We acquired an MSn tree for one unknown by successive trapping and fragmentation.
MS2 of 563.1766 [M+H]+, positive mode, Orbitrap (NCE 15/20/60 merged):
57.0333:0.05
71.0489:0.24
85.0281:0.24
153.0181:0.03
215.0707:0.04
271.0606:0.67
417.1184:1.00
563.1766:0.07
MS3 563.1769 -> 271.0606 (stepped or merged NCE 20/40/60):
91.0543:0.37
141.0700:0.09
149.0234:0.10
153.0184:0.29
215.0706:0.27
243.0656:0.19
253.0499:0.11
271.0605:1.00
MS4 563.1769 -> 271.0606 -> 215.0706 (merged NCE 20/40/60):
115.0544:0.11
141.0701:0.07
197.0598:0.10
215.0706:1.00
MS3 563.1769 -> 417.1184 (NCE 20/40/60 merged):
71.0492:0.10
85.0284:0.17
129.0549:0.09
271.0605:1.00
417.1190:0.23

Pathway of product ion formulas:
C27H31O13+ -(C12H20O8)-> C15H11O5+ -(C2O2)-> C13H11O3+
C27H31O13+ -(C6H10O4)-> C21H21O9+
1. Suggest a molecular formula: C27H30O13
2. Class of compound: Isoflavonoid O-glycosides
3. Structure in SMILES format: CC1OC(Oc2ccc(-c3coc4cc(OC5OC(C)C(O)C(O)C5O)cc(O)c4c3=O)cc2)C(O)C(O)C1O
